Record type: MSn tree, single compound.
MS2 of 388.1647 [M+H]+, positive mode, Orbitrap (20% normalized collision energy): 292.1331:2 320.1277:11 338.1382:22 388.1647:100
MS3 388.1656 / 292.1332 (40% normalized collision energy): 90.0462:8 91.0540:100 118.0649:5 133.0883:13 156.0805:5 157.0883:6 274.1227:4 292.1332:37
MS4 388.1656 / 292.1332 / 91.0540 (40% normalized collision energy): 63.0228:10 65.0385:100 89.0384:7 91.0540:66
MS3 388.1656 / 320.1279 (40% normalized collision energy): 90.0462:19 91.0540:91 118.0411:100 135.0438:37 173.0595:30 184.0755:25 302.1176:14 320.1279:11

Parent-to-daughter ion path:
C23H22N3O3+, minus C4H4N2O gives C19H18NO2+, minus C12H11NO2 gives C7H7+
C23H22N3O3+, minus C3H4N2 gives C20H18NO3+
- Proposed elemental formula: C23H21N3O3
- Output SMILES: O=C1OC2(CCCN(C(=O)c3ccc(Cn4ccnc4)cc3)C2)c2ccccc21
